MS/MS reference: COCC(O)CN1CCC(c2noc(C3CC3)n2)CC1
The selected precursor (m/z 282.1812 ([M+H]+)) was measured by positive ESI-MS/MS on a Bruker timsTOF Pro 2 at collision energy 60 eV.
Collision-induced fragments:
80.051 [100] = C5H6N+
96.081 [88] = C6H10N+
94.066 [77] = C6H8N+
82.066 [70] = C5H8N+
163.088 [67] = C9H11N2O+
126.103 [54] = C6H12N3+
108.069 [40] = C6H8N2+
122.097 [40] = C8H12N+
123.092 [40] = C7H11N2+
69.035 [38] = C4H5O+
106.066 [30] = C7H8N+
107.061 [29] = C6H7N2+
109.077 [26] = C6H9N2+
120.082 [22] = C8H10N+
79.055 [20] = C6H7+
77.040 [19] = C6H5+
68.051 [19] = C4H6N+
95.061 [17] = C5H7N2+
107.073 [17] = C7H9N+
92.050 [17] = C6H6N+
CCS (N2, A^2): 169.9
